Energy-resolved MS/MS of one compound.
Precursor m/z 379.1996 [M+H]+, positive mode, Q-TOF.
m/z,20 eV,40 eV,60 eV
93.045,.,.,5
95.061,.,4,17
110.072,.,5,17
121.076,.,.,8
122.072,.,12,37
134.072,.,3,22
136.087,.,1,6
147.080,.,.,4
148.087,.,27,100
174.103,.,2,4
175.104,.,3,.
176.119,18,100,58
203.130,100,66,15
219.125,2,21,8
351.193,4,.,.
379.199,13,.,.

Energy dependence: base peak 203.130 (C11H15N4+) at low CE -> 148.087 (C8H10N3+) at high CE.
Q: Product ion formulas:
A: 219.125 C11H15N4O+; 203.130 C11H15N4+; 176.119 C10H14N3+; 148.087 C8H10N3+; 134.072 C7H8N3+; 122.072 C6H8N3+; 110.072 C5H8N3+; 95.061 C5H7N2+
Q: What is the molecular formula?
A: C19H22N8O
Q: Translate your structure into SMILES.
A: Cc1ccc(N2CCCC(NC(=O)Cn3nnc(-c4ccccc4)n3)C2)nn1
